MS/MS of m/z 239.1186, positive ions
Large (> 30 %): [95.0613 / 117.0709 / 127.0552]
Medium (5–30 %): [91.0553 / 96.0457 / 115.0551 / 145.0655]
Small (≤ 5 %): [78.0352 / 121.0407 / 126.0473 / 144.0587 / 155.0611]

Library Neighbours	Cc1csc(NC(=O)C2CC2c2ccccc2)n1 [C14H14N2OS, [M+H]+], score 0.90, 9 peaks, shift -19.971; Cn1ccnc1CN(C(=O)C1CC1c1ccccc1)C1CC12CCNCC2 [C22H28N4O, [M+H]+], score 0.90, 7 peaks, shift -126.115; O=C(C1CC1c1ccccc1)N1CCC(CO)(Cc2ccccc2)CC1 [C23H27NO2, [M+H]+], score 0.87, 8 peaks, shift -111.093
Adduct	[M+H]+
Candidate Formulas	C7H16ClFN6 (+1.8 ppm), C15H14N2O (+3.0 ppm), C14H19ClO (-4.7 ppm), C9H16F2N2O3 (-6.6 ppm), C10H20FO3P (-8.8 ppm); 11 CHNOPSFCl formulas within 10 ppm
Formula	C15H14N2O
Diagnostic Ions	91.0553 = benzyl/tropylium
Smiles	O=C(Nc1ccncc1)C1CC1c1ccccc1
Name	(1R,2R)-2-phenyl-N-(pyridin-4-yl)cyclopropane-1-carboxamide
Instrument	Bruker timsTOF Pro 2
Collision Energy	40 eV
Ccs	164.7
